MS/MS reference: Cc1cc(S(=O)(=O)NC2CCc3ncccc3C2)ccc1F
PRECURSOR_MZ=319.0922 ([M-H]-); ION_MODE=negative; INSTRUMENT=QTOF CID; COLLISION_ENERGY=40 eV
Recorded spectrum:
strong (>30%): 188.019 [C7H7FNO2S-]
medium (5-30%): 109.045 173.006
weak (<5%): 109.049
